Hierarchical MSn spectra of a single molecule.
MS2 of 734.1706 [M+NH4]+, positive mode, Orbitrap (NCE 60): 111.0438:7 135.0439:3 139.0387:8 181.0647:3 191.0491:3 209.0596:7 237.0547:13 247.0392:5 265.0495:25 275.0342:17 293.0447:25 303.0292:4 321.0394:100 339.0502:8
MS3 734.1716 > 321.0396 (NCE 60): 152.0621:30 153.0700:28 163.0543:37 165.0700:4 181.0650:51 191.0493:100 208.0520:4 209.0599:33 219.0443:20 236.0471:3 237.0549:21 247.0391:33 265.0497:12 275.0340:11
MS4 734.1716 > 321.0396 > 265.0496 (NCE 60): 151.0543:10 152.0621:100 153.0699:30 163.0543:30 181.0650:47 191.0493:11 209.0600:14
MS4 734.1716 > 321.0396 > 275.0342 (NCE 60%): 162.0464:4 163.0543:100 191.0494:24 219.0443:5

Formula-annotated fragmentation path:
C36H32NO16+ -(C18H23NO10)-> C18H9O6+ -(C2O2)-> C16H9O4+
C36H32NO16+ -(C18H23NO10)-> C18H9O6+ -(CH2O2)-> C17H7O4+
formula: C36H28O16
smiles: O=C(C=Cc1cc(O)c2oc(-c3ccc(O)c(O)c3)c(C(=O)OC(Cc3ccc(O)c(O)c3)C(=O)O)c2c1)OC(Cc1ccc(O)c(O)c1)C(=O)O
name: Schizotenuin A
reported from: Lycopus lucidus, Lycopus asper
